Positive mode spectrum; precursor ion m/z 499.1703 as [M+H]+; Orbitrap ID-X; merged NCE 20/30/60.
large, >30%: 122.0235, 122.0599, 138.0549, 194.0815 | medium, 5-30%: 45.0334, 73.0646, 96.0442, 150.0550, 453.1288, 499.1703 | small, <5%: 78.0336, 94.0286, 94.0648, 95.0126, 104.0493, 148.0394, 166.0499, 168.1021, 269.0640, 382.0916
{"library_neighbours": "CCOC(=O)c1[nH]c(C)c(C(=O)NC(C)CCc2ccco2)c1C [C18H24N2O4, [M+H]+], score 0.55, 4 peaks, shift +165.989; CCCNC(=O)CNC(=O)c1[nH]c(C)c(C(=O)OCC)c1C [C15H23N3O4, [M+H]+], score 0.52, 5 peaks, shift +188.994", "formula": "C24H21F3N6O3", "fragments": "453.1288 C22H16F3N6O2+, 194.0815 C10H12NO3+, 150.0550 C8H8NO2+, 138.0549 C7H8NO2+, 122.0599 C7H8NO+, 122.0235 C6H4NO2+, 96.0442 C5H6NO+, 45.0334 C2H5O+", "smiles": "CCOCCn1cc(C(=O)Nc2ccc(-n3nc(-c4cccnc4)cc3C(F)(F)F)cn2)ccc1=O"}
